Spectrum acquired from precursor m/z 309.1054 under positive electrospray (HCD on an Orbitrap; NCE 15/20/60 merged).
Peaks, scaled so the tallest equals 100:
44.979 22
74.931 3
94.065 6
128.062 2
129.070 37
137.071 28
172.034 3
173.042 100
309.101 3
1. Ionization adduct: [M+H]+
2. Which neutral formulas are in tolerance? C8H20ClF2N4O2P (+0.2 ppm), C9H20Cl2F2N4O (-0.3 ppm), C18H16N2OS (-0.7 ppm), C12H15F3N2O4 (-0.9 ppm), C7H16ClF3N6O2 (+1.9 ppm); 26 CHNOPSFCl formulas within 5 ppm
3. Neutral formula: C18H16N2OS
4. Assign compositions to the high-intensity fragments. 173.042 C11H9S+; 172.034 C11H8S+; 137.071 C7H9N2O+; 94.065 C6H8N+
5. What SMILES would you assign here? O=C(NCc1ccccc1-c1ccsc1)Nc1ccccc1
6. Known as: 1-phenyl-3-(2-(thiophen-3-yl)benzyl)urea
